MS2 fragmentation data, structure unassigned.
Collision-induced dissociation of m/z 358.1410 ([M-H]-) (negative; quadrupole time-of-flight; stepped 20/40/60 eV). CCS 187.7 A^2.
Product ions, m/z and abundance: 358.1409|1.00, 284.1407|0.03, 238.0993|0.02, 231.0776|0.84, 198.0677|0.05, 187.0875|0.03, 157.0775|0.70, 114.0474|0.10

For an [M-H]- ion, the uncharged species has mass 358.1410 + 1.0073 = 359.1483 Da.
Accurate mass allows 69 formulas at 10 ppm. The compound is C18H21N3O5 (+0.4 ppm, 10 rings plus double bonds).
Taking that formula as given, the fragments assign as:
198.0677 C11H8N3O-, loss of C7H12O4
157.0775 C10H9N2-, loss of C8H11NO5
For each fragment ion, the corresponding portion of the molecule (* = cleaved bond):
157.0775 *c1ccccc1-c1nn(C)cc1*
Correct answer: COc1ccccc1-c1nn(C)cc1C(=O)N1CCOC(CC(=O)O)C1 with formula C18H21N3O5
Exact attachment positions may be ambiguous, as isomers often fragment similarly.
